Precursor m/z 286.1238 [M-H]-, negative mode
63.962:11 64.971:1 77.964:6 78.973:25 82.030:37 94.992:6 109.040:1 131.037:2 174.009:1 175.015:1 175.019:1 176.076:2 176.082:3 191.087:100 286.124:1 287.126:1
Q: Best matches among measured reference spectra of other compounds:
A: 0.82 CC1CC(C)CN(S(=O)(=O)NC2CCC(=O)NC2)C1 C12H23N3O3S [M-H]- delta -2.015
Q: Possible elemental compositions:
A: C12H21N3O3S (+2.5 ppm), C17H18FNO2 (-3.8 ppm), C9H20ClF2N5O (-4.8 ppm); 25 CHNOPSFCl formulas within 10 ppm
Q: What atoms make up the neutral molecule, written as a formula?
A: C12H21N3O3S
Q: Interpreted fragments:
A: 191.087 C7H15N2O2S-; 82.030 C4H4NO-; 78.973 HNO2S-
Q: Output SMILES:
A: CCC1CCN(S(=O)(=O)NCc2ocnc2C)CC1
Q: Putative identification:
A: 4-ethyl-N-[(4-methyl-1,3-oxazol-5-yl)methyl]piperidine-1-sulfonamide
Q: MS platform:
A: Bruker timsTOF Pro 2
Q: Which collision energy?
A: 40 eV
Q: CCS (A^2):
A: 167.5
